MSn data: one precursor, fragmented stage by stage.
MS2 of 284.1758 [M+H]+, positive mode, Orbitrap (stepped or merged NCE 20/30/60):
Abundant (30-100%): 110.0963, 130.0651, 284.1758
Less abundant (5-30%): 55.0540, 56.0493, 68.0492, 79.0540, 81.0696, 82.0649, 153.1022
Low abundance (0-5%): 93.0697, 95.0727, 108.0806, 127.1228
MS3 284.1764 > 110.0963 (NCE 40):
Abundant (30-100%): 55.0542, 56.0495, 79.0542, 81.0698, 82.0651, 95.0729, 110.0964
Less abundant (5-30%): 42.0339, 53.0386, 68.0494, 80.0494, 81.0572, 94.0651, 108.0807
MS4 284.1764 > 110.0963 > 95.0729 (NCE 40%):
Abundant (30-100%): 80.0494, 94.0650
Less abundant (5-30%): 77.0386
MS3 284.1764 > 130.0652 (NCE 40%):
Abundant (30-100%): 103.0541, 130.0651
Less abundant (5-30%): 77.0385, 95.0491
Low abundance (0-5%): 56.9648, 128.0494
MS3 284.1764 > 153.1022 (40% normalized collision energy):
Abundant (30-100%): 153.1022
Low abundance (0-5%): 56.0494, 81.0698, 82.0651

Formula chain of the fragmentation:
C17H22N3O+ -(C10H10N2O)-> C7H12N+ -(CH3)-> C6H9N+
C17H22N3O+ -(C8H14N2O)-> C9H8N+
C17H22N3O+ -(C9H9N)-> C8H13N2O+
formula	C17H21N3O
smiles	O=C(Cc1c[nH]c2ccccc12)NC1CN2CCC1CC2
